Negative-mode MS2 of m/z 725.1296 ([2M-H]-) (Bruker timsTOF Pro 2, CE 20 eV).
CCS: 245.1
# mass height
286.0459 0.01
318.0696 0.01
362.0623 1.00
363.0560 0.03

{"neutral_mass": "363.0689", "formula": "C16H14FN3O4S", "rdbe": "11"}
